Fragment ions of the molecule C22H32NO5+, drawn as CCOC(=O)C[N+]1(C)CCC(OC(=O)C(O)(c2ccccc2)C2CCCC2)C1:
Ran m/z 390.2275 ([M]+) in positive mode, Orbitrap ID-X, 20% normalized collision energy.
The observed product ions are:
#m/z	Abund [%]	Ion
130.086	12	C6H12NO2+
170.117	2	C9H16NO2+
188.128	16	C9H18NO3+
390.227	100	C22H32NO5+
